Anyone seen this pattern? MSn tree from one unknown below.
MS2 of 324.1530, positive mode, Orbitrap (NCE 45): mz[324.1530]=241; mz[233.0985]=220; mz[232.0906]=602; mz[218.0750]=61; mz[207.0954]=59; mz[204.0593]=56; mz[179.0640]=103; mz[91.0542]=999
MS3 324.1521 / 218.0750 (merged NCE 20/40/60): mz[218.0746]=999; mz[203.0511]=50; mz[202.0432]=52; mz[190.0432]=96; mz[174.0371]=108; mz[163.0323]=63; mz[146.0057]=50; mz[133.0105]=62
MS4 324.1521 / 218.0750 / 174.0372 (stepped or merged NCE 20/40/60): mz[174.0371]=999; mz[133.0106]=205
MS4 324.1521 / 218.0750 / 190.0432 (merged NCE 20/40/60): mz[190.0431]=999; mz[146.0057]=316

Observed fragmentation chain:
C19H22N3S+, minus C8H10 gives C11H12N3S+, minus CH4N2 gives C10H8NS+
C19H22N3S+, minus C8H10 gives C11H12N3S+, minus C2H4 gives C9H8N3S+
Question: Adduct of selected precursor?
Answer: [M+H]+
Question: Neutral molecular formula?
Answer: C19H21N3S
Question: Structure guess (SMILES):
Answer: c12ncnc(N(CC)Cc3ccccc3)c1c1c(s2)CCCC1
